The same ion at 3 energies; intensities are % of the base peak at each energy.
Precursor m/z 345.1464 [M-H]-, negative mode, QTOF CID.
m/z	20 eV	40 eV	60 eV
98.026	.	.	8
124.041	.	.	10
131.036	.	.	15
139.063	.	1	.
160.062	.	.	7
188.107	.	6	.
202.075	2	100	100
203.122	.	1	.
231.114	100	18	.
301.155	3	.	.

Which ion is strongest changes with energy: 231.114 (C13H15N2O2-) at the low end, 202.075 (C11H10N2O2-) at the high end.
Question: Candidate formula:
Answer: C18H22N2O5
Question: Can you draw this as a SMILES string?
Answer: CCC1(c2ccc(NC(=O)C(C)(C)C(=O)O)cc2)CCC(=O)NC1=O
